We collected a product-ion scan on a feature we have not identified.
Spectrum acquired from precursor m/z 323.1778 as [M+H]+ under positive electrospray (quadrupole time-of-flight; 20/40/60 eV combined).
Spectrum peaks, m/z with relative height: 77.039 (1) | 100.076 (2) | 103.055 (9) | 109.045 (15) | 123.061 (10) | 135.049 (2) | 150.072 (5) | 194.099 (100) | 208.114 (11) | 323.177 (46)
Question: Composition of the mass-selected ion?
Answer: C17H24FN2O3+
Question: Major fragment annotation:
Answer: 208.114 C12H15FNO+; 194.099 C11H13FNO+; 109.045 C7H6F+
Question: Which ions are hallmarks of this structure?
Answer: 109.045 = fluorobenzyl, 100.076 = methylene-morpholinium
Question: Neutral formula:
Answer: C17H23FN2O3
Question: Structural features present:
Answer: amide; tertiary amine; benzene ring; morpholine; aryl fluoride
Question: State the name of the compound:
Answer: 2-(2-fluorophenyl)-2-(morpholin-4-yl)-1-(1,4-oxazepan-4-yl)ethan-1-one
Question: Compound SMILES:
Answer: N1(C(C(=O)N2CCCOCC2)c2ccccc2F)CCOCC1
